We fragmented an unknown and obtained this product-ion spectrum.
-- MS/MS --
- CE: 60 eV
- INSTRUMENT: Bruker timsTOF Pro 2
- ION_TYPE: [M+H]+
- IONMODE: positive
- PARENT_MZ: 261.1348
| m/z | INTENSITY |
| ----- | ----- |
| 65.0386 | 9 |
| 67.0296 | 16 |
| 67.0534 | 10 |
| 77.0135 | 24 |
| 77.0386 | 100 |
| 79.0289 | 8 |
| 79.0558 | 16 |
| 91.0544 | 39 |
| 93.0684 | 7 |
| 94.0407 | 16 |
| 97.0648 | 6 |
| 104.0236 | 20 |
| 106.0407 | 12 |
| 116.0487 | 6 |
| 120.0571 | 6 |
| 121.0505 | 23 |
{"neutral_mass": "260.1273", "precursor_ion": "C13H17N4O2+", "fragments": "91.0544 C7H7+, 77.0386 C6H5+, 77.0135 C4HN2+", "formula": "C13H16N4O2", "rdbe": "8", "groups": "alcohol, aniline nitrogen, nitrile", "smiles": "N#Cc1cnc(NC2CC(O)C23CCOCC3)cn1", "name": "5-{[(1R,3R)-3-hydroxy-7-oxaspiro[3.5]nonan-1-yl]amino}pyrazine-2-carbonitrile"}
